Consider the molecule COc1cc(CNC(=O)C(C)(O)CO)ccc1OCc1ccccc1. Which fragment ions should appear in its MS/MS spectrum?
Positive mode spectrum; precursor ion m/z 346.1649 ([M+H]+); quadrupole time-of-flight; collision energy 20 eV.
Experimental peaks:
91.0553 3
132.0663 21
137.0605 4
167.0864 19
195.0810 20
227.1069 100
